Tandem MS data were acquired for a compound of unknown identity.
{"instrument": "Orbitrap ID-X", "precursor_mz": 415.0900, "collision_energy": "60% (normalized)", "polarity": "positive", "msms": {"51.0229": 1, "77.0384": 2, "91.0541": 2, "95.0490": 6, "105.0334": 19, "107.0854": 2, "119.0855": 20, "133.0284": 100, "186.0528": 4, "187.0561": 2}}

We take [M+H]+, so the intact neutral weighs 415.0900 - 1.0073 = 414.0827 Da.
Taking C21H13F3N2O4 from the 140 candidates at 5 ppm (0.0 ppm error, RDBE 15).
Reading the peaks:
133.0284 C8H5O2+, loss of C13H9F3N2O2
105.0334 C7H5O+, loss of C14H9F3N2O3; benzoyl
95.0490 C6H7O+, loss of C15H7F3N2O3
Everything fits Talniflumate, C21H13F3N2O4, SMILES c1(Nc2ncccc2C(=O)OC2OC(=O)c3ccccc32)cccc(C(F)(F)F)c1.
Without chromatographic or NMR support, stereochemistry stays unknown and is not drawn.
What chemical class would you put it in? Organoheterocyclic compounds > Benzofurans > Benzofuranones
